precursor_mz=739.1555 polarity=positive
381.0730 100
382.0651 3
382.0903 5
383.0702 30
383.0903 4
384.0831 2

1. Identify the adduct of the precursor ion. [2M+Na]+
2. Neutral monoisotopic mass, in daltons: 358.0833
3. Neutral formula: C17H15ClN4O3
4. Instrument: Bruker timsTOF Pro 2
5. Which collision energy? 20 eV
6. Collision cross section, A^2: 253.7
